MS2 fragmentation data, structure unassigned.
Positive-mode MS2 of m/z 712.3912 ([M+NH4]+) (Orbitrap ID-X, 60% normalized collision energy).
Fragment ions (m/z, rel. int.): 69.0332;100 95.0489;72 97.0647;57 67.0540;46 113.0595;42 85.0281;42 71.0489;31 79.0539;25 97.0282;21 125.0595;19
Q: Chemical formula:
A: C36H54O13
Q: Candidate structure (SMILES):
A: C12CCC3C(CCC4(C)C(C5=CC(=O)OC5)CCC34O)C1(C=O)CCC(OC1CC(OC)C(OC3OC(CO)C(O)C(O)C3O)C(C)O1)C2
Q: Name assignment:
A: Boivinide c
